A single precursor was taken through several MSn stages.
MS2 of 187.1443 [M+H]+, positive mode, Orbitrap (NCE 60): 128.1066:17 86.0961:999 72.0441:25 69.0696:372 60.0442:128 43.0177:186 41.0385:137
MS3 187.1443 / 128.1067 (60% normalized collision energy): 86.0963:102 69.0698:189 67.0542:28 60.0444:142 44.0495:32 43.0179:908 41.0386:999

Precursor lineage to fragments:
C9H19N2O2+, minus C2H5NO gives C7H14NO+
FORMULA	C9H18N2O2
CLASS	Carboxylic acids and derivatives / Carboxylic acid derivatives
SMILES	CC(=O)NCCCCCNC(C)=O
NAME	N-(5-acetamidopentyl)acetamide
